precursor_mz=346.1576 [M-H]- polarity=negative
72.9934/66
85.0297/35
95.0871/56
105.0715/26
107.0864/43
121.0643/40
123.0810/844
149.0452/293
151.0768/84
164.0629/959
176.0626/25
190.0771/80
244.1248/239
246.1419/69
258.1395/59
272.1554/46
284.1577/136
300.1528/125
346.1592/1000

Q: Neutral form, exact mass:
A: 347.1645
Q: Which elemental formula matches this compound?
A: C18H22FN3O3
Q: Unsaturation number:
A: 9
Q: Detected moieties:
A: carboxylic acid, benzene ring, piperidine, imidazole, aryl fluoride
Q: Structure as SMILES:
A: Cn1c(N2CCC(C3CCC(C(=O)O)O3)CC2)nc2c(F)cccc21
Q: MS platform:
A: Bruker timsTOF Pro 2
Q: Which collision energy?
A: 40 eV
Q: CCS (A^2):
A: 189.6
